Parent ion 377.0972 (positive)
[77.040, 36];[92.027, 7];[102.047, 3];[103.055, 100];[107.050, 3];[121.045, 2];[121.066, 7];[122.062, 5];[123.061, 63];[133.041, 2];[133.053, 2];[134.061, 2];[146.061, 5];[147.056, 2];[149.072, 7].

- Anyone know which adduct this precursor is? [M+H]+
- Write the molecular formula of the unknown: C18H17FN2O4S
- Precursor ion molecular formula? C18H18FN2O4S+
- Structure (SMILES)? C(C)(c1ccccc1F)S(=O)(=O)Cc1nc(-c2ccc(OC)cc2)no1
- Instrument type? Bruker timsTOF Pro 2
- Collision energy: 60 eV
- CCS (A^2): 270.1
